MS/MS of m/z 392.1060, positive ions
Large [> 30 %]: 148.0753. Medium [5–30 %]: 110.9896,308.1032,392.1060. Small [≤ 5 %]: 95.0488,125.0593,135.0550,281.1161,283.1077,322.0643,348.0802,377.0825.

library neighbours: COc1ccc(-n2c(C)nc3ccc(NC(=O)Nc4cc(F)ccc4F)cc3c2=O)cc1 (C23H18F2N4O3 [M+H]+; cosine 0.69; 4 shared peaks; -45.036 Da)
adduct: [M+H]+
candidate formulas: C14H27Cl2NO5S (+0.1 ppm), C24H13F4N (+0.8 ppm), C21H17N3O3S (-0.9 ppm), C14H11F6N7 (+1.8 ppm), C10H19F2N5O7S (+3.6 ppm); 74 CHNOPSFCl formulas within 5 ppm
formula: C21H17N3O3S
fragments: 377.0825 C20H15N3O3S+; 308.1032 C17H14N3O3+; 110.9896 C5H3OS+; 95.0488 C6H7O+
neutral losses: CH3 (a methyl radical) to 377.0825
smiles: COc1ccc(-n2c(C)nc3ccc(NC(=O)c4cccs4)cc3c2=O)cc1
instrument: Orbitrap ID-X
collision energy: NCE 60
